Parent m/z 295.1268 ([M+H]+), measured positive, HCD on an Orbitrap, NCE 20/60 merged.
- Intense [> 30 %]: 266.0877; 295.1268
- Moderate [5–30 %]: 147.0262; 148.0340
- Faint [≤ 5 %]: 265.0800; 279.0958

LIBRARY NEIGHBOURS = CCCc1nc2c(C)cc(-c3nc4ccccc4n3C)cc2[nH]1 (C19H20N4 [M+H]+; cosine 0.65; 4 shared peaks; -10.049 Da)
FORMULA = C18H18N2S
FRAGMENTS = 266.0877 C16H14N2S+; 265.0800 C16H13N2S+
SMILES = CCCc1cc(-c2nc(-c3ccc(C)cc3)cs2)ccn1
NAME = Fatostatin
